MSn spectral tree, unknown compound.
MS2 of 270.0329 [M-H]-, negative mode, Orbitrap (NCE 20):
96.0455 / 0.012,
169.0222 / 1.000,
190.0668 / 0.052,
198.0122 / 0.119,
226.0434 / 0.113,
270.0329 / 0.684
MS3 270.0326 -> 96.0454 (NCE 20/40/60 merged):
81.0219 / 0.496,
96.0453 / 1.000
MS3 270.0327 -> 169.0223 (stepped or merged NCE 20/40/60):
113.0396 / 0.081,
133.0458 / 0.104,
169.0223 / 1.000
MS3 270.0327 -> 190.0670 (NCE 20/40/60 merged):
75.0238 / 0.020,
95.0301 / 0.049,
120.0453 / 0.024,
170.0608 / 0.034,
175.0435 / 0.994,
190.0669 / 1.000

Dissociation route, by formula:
C12H10ClFNO3- -(C7H4ClFO2)-> C5H6NO-
C12H10ClFNO3- -(C3H3NO3)-> C9H7ClF-
C12H10ClFNO3- -(CHClO2)-> C11H9FNO-
Composition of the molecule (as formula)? C12H11ClFNO3
Structural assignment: Clc1ccc(C2C(C(=O)O)CC(=O)N2C)cc1F
